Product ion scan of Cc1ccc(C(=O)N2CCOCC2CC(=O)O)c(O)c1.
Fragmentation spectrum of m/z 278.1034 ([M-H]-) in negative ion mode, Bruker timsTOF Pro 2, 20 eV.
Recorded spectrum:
(101.0237 55) C4H5O3-
(107.0495 2) C7H7O-
(144.0666 9) C6H10NO3-
(151.0397 11)
(176.0715 34) C10H10NO2-
(192.0661 4) C10H10NO3-
(194.0819 9) C10H12NO3-
(234.1137 100) C13H16NO3-
(260.0937 2) C14H14NO4-
(278.1025 34) C14H16NO5-
